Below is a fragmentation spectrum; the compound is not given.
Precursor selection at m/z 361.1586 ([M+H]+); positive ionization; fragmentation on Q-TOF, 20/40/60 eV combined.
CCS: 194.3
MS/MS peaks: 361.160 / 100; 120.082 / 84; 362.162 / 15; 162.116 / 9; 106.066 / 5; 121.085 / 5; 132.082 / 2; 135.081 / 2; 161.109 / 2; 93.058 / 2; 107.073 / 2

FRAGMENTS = 162.116 C10H14N2+, 120.082 C8H10N+, 106.066 C7H8N+
FORMULA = C19H24N2O3S
NAME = 4-[1-(4-methoxy-2,5-dimethylbenzenesulfonyl)piperidin-4-yl]pyridine
SMILES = COc1cc(C)c(S(=O)(=O)N2CCC(c3ccncc3)CC2)cc1C
